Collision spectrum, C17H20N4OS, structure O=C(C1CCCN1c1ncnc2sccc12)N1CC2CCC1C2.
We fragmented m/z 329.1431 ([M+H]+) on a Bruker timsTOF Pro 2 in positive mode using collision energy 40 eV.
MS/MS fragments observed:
strong	204.0598 329.1437 177.0364
medium	150.0254 206.0617 232.0536 175.0334 176.0297
weak	164.0285 178.1238 137.0175 260.0846 179.0322
CCS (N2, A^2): 175.8
